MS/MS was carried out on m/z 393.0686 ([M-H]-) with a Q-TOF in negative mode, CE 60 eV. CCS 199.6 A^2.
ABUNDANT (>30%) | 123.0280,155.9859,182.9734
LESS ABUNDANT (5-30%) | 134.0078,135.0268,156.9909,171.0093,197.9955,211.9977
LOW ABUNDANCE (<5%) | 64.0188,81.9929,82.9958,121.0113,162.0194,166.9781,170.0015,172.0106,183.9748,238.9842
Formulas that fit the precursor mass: C15H22O8S2 (+0.7 ppm), C18H19ClN2O4S (+1.2 ppm), C14H26ClF2O2PS2 (-2.5 ppm), C24H14ClF3 (+5.7 ppm); 212 CHNOPSFCl formulas within 10 ppm. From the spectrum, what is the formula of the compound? C18H19ClN2O4S. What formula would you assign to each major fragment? 135.0268 C8H7S-, 134.0078 C7H4NS-, 123.0280 C7H7S-. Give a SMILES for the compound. COc1cc(NC(=O)CNC(=O)c2cc3c(s2)CCC3)c(OC)cc1Cl.
